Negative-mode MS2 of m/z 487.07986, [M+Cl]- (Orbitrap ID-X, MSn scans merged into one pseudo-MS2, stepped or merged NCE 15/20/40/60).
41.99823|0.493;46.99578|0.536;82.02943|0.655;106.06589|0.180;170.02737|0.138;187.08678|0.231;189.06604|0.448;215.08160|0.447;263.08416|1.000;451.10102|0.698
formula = C20H25ClN4O2S2
precursor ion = C20H25Cl2N4O2S2-
smiles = CCCSc1ncc(Cl)c(C(=O)NC(CCSC)C(=O)Nc2ccc(C)cc2)n1
